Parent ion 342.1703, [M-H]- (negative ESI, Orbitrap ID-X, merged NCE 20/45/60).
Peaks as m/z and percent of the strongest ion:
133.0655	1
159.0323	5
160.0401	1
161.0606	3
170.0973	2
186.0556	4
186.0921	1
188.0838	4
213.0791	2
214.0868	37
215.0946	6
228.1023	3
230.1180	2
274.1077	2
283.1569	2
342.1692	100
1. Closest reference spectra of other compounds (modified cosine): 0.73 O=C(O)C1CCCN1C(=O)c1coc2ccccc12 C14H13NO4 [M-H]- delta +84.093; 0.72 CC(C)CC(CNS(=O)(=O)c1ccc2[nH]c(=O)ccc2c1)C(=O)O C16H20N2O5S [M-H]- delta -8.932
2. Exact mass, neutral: 343.1784
3. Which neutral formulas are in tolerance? C15H26ClN5O2 (+0.2 ppm), C12H29N3O6S (-0.4 ppm), C13H22FN7O3 (+2.2 ppm), C20H25NO4 (-2.3 ppm), C13H30NO7P (+4.6 ppm); 20 CHNOPSFCl formulas within 5 ppm
4. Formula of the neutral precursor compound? C20H25NO4
5. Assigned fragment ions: 215.0946 C13H13NO2-, 214.0868 C13H12NO2-, 188.0838 C12H12O2-, 186.0556 C11H8NO2-, 159.0323 C9H5NO2-
6. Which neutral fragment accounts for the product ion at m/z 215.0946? C7H11O2
7. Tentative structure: COc1ccc(C2(C#N)CCC(C(=O)O)CC2)cc1OC1CCCC1
8. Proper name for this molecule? Cilomilast
